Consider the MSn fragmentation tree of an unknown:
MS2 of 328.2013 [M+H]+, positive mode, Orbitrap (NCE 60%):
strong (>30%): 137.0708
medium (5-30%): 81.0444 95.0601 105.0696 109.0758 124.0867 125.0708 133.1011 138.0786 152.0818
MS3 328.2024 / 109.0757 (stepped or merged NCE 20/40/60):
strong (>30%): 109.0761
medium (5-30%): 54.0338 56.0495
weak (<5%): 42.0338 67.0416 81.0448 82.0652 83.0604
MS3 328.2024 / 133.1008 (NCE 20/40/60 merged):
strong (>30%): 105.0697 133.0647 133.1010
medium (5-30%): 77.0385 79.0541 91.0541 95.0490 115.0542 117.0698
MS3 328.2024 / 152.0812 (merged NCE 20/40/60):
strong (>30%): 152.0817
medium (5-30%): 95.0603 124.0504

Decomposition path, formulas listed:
C19H26N3O2+, minus C13H17NO2 gives C6H9N2+
C19H26N3O2+, minus C9H13N3O2 gives C10H13+
C19H26N3O2+, minus C12H16O gives C7H10N3O+
Neutral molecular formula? C19H25N3O2. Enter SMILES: C(CC(=O)NCc1cnc2n1CCOC2)c1ccc(C(C)C)cc1.
